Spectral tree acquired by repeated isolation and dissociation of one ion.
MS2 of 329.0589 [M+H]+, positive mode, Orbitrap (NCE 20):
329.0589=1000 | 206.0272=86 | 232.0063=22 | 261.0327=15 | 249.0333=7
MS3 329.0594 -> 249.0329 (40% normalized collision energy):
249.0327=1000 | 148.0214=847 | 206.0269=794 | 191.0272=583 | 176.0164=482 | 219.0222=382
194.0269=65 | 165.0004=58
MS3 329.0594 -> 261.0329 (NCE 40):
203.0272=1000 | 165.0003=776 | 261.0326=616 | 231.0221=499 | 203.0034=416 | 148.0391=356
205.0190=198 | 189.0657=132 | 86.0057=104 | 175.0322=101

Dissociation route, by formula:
C16H13N2O4S+ -(C5H4O)-> C11H9N2O3S+
C16H13N2O4S+ -(C4H4O)-> C12H9N2O3S+
Empirical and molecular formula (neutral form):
C16H12N2O4S
Connectivity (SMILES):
c1(C(=O)NCc2ccoc2)cnc(-c2ccc3c(c2)OCO3)s1
